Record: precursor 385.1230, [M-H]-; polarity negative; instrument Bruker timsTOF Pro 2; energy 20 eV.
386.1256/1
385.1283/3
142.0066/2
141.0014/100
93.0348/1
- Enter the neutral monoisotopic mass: 386.1300
- Which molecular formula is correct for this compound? C20H22N2O4S
- Ion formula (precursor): C20H21N2O4S-
- Assigned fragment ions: 141.0014 C6H5O2S-
- Ring/double-bond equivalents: 11
- Output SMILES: C(=O)(c1cccc(C(=O)NC2CC(S(=O)(=O)c3ccccc3)C2)c1)N(C)C
- Compound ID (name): N1,N1-dimethyl-N3-[(1r,3r)-3-(benzenesulfonyl)cyclobutyl]benzene-1,3-dicarboxamide
